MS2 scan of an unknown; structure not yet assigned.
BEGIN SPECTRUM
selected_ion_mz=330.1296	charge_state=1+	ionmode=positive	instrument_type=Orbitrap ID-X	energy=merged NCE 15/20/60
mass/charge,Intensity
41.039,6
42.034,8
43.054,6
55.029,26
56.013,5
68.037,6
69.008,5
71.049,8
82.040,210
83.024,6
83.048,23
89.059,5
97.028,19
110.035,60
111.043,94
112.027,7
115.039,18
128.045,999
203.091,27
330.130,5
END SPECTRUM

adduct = [M+H]+
formula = C13H19N3O7
groups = ester, alcohol, pyrimidine
smiles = CC(C)C(=O)OCC1OC(n2ccc(NO)nc2=O)C(O)C1O
